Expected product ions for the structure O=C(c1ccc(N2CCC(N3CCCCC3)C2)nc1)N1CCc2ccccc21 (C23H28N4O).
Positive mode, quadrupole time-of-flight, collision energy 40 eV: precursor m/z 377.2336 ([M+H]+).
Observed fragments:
[98.0976 = 5 (C6H12N+); 110.0978 = 3 (C7H12N+); 135.0565 = 2 (C7H7N2O+); 146.0850 = 4 (C9H10N2+); 147.0570 = 2 (C8H7N2O+); 149.0721 = 3 (C8H9N2O+); 173.0719 = 3 (C10H9N2O+); 175.0879 = 11 (C10H11N2O+); 252.1145 = 10 (C15H14N3O+); 258.1612 = 2 (C15H20N3O+); 264.1148 = 9 (C16H14N3O+); 266.1301 = 20 (C16H16N3O+); 292.1454 = 100 (C18H18N3O+); 349.2040 = 4 (C21H25N4O+); 377.2358 = 6 (C23H29N4O+)]
